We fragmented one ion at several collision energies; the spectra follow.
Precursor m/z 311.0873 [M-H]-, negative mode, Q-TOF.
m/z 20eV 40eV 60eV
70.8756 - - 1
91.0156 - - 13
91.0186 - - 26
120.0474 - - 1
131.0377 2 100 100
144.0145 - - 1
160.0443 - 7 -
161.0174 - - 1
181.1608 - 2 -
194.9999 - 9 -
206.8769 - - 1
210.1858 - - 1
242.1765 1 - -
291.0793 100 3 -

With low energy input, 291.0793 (C14H15N2O3S-) is the prominent product ion; with high energy input, 131.0377 (C8H5NO-) is.
- Annotate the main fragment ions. 291.0793 C14H15N2O3S-, 131.0377 C8H5NO-
- What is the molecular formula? C14H17FN2O3S
- Any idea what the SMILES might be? N(C(C)=O)c1cc(S(=O)(=O)N2CCCC3CC32)ccc1F
- Best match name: N-(5-{2-azabicyclo[4.1.0]heptane-2-sulfonyl}-2-fluorophenyl)acetamide
